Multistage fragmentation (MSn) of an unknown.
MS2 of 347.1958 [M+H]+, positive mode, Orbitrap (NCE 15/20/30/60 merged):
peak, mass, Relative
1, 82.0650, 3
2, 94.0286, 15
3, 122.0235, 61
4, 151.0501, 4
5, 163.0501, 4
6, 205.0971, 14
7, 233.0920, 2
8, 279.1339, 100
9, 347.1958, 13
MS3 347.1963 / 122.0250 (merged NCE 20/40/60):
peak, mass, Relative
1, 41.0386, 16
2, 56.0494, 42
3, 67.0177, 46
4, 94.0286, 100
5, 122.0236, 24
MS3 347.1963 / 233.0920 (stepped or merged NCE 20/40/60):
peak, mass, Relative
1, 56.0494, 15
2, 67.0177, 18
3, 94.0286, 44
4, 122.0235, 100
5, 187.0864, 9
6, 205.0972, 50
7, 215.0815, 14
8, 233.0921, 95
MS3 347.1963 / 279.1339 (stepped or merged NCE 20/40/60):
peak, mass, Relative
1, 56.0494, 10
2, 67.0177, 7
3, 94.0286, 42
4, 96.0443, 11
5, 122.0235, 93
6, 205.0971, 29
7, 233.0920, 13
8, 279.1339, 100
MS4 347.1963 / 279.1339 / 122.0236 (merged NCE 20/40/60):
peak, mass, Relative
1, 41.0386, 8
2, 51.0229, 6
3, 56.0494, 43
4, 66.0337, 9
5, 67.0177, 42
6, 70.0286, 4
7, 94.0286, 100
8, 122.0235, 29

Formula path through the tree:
C19H27N2O4+, minus C7H14O gives C12H13N2O3+
C19H27N2O4+, minus C5H8 gives C14H19N2O4+, minus C8H15NO2 gives C6H4NO2+
1. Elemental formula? C19H26N2O4
2. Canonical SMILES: CCOC(=O)C1CCN(C(=O)c2ccnc(OC3CCCC3)c2)CC1
